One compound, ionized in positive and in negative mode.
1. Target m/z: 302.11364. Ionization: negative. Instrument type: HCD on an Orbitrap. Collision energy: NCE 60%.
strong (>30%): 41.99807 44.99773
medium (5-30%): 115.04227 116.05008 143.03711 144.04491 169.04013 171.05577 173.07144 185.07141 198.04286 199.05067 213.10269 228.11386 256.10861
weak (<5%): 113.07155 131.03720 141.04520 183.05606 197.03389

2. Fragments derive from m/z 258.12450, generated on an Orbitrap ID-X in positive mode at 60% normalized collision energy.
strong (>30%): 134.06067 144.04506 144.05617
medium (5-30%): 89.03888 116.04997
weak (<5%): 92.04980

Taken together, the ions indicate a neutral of 257.1154 from 302.11364 as [M+HCOO]-, 257.1172 from 258.12450 as [M+H]+.
Best-fit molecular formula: C14H15N3O2
Major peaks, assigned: from the [M+H]+ precursor, 144.04506 C9H6NO+, 116.04997 C8H6N+
Annotation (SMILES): O=C1CN(C(=O)c2ccc3cc[nH]c3c2)CCCN1
